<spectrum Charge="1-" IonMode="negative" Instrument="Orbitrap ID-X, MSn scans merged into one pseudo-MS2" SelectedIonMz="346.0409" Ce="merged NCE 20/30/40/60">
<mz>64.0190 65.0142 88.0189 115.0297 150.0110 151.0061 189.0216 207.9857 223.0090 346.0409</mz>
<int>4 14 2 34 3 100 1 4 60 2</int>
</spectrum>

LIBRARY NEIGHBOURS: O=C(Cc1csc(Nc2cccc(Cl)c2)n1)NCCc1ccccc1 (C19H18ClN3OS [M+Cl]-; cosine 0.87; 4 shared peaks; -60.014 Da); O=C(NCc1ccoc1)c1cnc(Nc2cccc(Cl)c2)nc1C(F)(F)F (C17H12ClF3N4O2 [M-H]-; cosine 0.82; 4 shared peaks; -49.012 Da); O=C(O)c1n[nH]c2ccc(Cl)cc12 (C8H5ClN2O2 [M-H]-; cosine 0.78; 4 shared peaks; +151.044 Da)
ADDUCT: [M-H]-
CANDIDATE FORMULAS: C13H14FNO7S (+1.9 ppm), C16H14ClN3O2S (-3.9 ppm), C8H15ClFN5O5S (+4.4 ppm), C8H16Cl2FN7OS (-4.7 ppm); 51 CHNOPSFCl formulas within 5 ppm
FORMULA: C16H14ClN3O2S
GROUPS: amide, aniline nitrogen, benzene ring, furan, thiazole, aryl chloride
SMILES: O=C(Cc1csc(Nc2cccc(Cl)c2)n1)NCc1ccco1
